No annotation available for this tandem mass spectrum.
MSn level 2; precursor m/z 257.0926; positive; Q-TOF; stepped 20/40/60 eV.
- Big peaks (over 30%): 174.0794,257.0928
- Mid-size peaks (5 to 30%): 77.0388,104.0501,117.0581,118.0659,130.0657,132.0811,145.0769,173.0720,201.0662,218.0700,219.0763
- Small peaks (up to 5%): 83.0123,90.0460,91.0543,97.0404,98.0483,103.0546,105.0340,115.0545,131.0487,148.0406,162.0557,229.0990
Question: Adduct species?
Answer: [M+H]+
Question: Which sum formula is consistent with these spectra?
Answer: C14H12N2O3
Question: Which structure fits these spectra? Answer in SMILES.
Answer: C#CCOC(=O)c1ccc(-n2c(C)c[nH]c2=O)cc1
